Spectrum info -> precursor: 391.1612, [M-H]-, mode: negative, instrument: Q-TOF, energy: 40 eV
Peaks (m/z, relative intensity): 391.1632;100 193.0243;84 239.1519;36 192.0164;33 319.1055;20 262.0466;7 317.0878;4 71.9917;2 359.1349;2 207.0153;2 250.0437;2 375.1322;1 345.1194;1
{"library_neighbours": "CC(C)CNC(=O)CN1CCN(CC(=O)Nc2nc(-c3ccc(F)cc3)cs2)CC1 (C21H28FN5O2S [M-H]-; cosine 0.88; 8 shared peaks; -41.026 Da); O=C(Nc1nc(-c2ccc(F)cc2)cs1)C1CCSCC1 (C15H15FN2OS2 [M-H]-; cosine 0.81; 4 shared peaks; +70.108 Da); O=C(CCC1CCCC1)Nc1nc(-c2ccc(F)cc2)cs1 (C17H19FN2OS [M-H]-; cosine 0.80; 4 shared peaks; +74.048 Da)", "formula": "C19H25FN4O2S", "precursor_ion": "C19H24FN4O2S-", "fragments": "319.1055 C15H16FN4OS-, 317.0878 C15H14FN4OS-, 262.0466 C12H9FN3OS-, 193.0243 C9H6FN2S-, 192.0164 C9H5FN2S-", "smiles": "CC(C)(CO)N1CCN(CC(=O)Nc2nc(-c3ccc(F)cc3)cs2)CC1"}
